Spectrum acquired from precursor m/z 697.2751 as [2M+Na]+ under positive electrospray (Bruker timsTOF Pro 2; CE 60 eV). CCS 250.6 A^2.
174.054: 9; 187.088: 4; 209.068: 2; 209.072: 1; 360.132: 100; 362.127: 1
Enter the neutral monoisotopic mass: 337.1426. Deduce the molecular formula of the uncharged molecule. C19H19N3O3. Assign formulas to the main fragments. 360.132 C19H19N3NaO3+; 187.088 C11H11N2O+; 174.054 C8H9NNaO2+. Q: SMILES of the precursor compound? CC(=O)Nc1cccc(OCCNC(=O)c2ccc3cc[nH]c3c2)c1. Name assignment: N-[2-(3-acetamidophenoxy)ethyl]-1H-indole-6-carboxamide.
